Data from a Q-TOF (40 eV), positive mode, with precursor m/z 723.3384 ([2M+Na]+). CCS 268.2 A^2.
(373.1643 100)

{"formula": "C20H22N4O2", "fragments": "373.1643 C20H22N4NaO2+"}
